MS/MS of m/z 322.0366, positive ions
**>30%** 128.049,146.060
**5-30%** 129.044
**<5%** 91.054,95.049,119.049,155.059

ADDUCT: [M+H]+
FORMULA: C13H6F3N5S
PRECURSOR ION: C13H7F3N5S+
FRAGMENTS: 128.049 C9H6N+
GROUPS: benzene ring; pyridine; trifluoromethyl
SMILES: FC(F)(F)c1nnc2sc(-c3ccc4ccccc4n3)nn12
INSTRUMENT: Orbitrap ID-X
COLLISION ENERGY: NCE 60%
